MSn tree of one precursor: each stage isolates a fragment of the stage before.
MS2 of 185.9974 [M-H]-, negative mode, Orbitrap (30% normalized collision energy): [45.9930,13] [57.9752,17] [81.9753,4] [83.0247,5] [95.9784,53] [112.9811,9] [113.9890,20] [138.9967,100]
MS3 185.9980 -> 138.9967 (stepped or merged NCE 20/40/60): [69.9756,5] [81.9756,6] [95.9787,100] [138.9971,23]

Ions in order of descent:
C5H4N3O3S- -(HNO2)-> C5H3N2OS-
{"formula": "C5H5N3O3S", "name": "Nithiamide", "smiles": "CC(=O)Nc1ncc([N+](=O)[O-])s1"}
